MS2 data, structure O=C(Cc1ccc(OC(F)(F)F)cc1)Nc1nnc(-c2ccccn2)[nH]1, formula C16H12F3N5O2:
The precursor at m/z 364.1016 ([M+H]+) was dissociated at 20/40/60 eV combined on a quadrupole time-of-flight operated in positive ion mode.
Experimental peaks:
moz 68.9945 | RelativeIntensity 2; moz 78.0338 | RelativeIntensity 3; moz 80.0495 | RelativeIntensity 4; moz 105.0450 | RelativeIntensity 9; moz 107.0607 | RelativeIntensity 22; moz 109.0452 | RelativeIntensity 7; moz 162.0780 | RelativeIntensity 94; moz 175.0371 | RelativeIntensity 37; moz 364.1024 | RelativeIntensity 100
Ion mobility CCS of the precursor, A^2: 185.2
